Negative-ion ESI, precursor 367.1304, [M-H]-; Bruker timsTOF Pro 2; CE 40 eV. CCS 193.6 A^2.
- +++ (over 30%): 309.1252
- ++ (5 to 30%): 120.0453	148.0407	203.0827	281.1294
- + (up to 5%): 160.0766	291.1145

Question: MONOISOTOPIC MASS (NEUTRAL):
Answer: 368.1372
Question: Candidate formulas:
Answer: C20H20N2O5 (+1.2 ppm), C14H21N6O4P (+4.0 ppm), C11H19F3N8OS (+6.0 ppm), C13H25N2O8P (+7.7 ppm), C13H20F4N6S (-8.0 ppm); 105 CHNOPSFCl formulas within 10 ppm
Question: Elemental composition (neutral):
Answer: C20H20N2O5
Question: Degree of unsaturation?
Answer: 12
Question: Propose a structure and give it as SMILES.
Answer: O=C(O)COc1cccc(CNC(=O)c2ccc(N3CCCC3=O)cc2)c1
